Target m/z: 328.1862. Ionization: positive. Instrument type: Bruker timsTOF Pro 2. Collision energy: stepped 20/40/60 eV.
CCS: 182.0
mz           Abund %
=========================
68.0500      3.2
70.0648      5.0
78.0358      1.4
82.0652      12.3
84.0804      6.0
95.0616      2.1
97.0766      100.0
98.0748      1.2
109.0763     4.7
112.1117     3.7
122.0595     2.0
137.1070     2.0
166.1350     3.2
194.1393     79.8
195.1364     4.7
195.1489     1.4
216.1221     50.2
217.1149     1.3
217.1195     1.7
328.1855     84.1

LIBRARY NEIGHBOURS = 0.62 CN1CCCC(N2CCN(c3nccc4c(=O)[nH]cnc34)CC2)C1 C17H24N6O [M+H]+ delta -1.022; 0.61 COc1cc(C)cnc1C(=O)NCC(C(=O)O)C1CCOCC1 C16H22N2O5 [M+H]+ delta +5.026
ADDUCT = [M+Na]+
NEUTRAL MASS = 305.1964
FORMULA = C14H23N7O
FRAGMENTS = 216.1221 C9H15N5Na+; 194.1393 C9H16N5+; 109.0763 C6H9N2+; 97.0766 C5H9N2+; 84.0804 C5H10N+; 82.0652 C5H8N+; 70.0648 C4H8N+; 68.0500 C4H6N+
SMILES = CCCn1nnnc1CN1CCCC1c1noc(C(C)C)n1
